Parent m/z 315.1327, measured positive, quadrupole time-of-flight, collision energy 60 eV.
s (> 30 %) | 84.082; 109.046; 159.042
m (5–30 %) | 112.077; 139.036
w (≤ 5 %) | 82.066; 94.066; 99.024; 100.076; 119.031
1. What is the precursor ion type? [M+H]+
2. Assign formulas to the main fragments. 159.042 C8H6F3+, 112.077 C6H10NO+, 84.082 C5H10N+
3. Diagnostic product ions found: 84.082 = tetrahydropyridinium (piperidine type)
4. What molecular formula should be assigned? C15H17F3N2O2
5. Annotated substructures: amide, benzene ring, piperidine, trifluoromethyl
6. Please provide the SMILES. NC(=O)C1CCCN(C(=O)Cc2cccc(C(F)(F)F)c2)C1
